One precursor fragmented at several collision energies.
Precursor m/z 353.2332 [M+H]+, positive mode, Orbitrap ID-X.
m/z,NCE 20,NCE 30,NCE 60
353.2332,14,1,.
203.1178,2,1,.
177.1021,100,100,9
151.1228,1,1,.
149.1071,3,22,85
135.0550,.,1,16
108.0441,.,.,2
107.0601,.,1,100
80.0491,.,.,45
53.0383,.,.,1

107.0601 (C6H7N2+) becomes the base peak at high energy, while 177.1021 (C10H13N2O+) holds that role at low energy.
1. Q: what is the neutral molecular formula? C21H28N4O
2. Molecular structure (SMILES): CCCn1ncc(C(=O)NCC2CCN(c3ccccc3)C2)c1C1CC1
